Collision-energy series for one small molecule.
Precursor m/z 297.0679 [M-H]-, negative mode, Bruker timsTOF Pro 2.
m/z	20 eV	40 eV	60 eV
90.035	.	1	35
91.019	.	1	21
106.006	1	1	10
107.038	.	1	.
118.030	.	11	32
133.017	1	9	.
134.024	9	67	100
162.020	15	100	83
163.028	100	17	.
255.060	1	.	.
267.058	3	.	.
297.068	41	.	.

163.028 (C8H5NO3-) rules the low-energy spectrum, and 134.024 (C7H4NO2-) rules the high-energy one.
{"fragments": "163.028 C8H5NO3-; 162.020 C8H4NO3-; 134.024 C7H4NO2-; 118.030 C7H4NO-; 91.019 C6H3O-; 90.035 C6H4N-", "formula": "C16H11FN2O3", "smiles": "N#Cc1cc(COc2cccc3c2NC(=O)CO3)ccc1F"}
